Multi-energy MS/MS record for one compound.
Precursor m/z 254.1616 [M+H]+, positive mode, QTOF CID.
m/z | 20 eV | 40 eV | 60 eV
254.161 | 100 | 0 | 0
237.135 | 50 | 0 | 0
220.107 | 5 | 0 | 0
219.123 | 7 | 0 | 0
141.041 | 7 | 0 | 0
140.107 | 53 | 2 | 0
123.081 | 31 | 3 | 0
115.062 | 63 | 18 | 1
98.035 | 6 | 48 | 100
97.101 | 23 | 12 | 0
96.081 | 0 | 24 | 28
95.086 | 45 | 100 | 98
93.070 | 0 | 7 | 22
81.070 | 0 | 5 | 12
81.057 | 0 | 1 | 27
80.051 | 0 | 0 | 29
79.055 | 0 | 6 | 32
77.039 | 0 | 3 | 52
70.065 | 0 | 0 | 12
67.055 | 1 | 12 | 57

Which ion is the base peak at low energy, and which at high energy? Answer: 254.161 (C11H20N5O2+) and 98.035 (C3H4N3O+), respectively.
{"fragments": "237.135 C11H17N4O2+; 140.107 C8H14NO+; 123.081 C8H11O+; 115.062 C3H7N4O+; 98.035 C3H4N3O+; 97.101 C7H13+; 96.081 C6H10N+; 95.086 C7H11+", "formula": "C11H19N5O2", "smiles": "CC1(N)CCCCC1C(=O)NCc1n[nH]c(=O)[nH]1"}
